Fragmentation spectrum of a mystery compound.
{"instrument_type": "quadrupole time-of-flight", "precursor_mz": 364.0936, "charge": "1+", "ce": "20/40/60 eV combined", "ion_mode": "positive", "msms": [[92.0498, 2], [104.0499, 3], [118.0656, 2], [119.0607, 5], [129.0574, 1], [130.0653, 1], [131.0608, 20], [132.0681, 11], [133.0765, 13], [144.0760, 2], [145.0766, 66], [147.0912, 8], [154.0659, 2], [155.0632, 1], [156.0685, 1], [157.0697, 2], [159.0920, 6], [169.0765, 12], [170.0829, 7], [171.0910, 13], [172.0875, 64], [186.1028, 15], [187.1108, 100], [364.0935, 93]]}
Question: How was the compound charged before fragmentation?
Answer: [M+H]+
Question: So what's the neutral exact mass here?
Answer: 363.0853
Question: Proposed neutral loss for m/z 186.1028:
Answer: C6H4F2O2S
Question: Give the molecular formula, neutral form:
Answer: C17H15F2N3O2S
Question: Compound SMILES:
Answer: O=S(=O)(Nc1ccccc1-n1nc(C)cc1C)c1cc(F)ccc1F
